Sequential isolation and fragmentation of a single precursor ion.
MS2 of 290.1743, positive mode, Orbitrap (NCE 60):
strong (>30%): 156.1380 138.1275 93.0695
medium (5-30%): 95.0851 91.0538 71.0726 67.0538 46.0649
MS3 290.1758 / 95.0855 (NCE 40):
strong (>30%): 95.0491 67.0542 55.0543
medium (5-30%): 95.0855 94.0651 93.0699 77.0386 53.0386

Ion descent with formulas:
C17H24NO3+, minus C10H13NO3 gives C7H11+
{"adduct": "[M]+", "formula": "C17H24NO3+", "class": "Tropane alkaloids", "smiles": "c1ccccc1C(O)C(=O)OC1CC2CCC(C1)[N+]2(C)C", "name": "Methylhomatropine"}
